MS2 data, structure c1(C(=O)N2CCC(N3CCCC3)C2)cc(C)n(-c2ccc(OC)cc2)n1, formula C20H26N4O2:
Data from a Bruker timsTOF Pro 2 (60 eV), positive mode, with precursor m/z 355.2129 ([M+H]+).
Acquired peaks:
Intense [>30%]: 146.0604 / 172.0636 / 200.0583 / 184.0634. Moderate [5-30%]: 215.0820 / 119.0498 / 131.0370 / 103.0425 / 144.0662 / 91.0549 / 143.0370 / 183.0555 / 115.0421 / 174.0554 / 187.0867.
CCS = 180.9
